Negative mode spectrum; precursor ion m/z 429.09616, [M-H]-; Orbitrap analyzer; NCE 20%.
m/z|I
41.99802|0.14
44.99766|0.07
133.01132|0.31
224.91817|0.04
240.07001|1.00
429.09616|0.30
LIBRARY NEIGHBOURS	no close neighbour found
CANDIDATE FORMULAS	C14H20F2N2O11 (-0.2 ppm), C10H25ClF2N6O4S2 (-0.2 ppm), C21H22N2O4S2 (+3.1 ppm), C20H15N8O2P (-4.9 ppm); 147 CHNOPSFCl formulas within 5 ppm
FORMULA	C21H22N2O4S2
FRAGMENTS	240.07001 C11H14NO3S-; 133.01132 C8H5S-; 41.99802 CNO-
DIAGNOSTIC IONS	41.99802 = cyanate
RDBE	12
GROUPS	amide; sulfonamide; benzene ring; morpholine; thiophene
SMILES	O=C(NCCc1ccc(S(=O)(=O)N2CCOCC2)cc1)c1cc2ccccc2s1
